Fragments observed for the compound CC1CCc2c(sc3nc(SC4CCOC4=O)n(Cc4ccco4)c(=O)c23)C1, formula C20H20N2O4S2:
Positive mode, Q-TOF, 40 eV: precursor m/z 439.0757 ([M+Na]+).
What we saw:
DOMINANT [over 30%]: 358.0430 [C17H14N2O3S2+] / 325.0611
INTERMEDIATE [5 to 30%]: 323.0839 / 360.0438 / 242.0450 / 274.0186
MINOR [up to 5%]: 359.0236 / 286.0174
Collision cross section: 201.7
